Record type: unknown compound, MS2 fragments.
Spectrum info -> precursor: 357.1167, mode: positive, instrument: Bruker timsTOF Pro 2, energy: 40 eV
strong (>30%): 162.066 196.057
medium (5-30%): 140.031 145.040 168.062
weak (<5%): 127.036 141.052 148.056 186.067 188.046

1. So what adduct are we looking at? [M+H]+
2. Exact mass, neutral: 356.1085
3. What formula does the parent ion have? C18H15F2N4O2+
4. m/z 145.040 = C8H5N2O+
5. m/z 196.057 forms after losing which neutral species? C8H7N3O
6. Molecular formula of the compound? C18H14F2N4O2
7. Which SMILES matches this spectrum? O=C1CC(Nc2nc3ccccc3c(=O)[nH]2)CN1c1c(F)cccc1F
